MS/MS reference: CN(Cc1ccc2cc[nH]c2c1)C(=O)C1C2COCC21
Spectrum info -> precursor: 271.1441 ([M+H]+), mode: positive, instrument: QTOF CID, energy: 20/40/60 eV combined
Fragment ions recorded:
peaks <- data.frame(mass = c(77.0398, 103.0551, 111.0449, 130.0659),
  h = c(51, 75, 76, 999),
  label = c("C6H5+", NA, "C6H7O2+", "C9H8N+"))
Collision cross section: 165.1
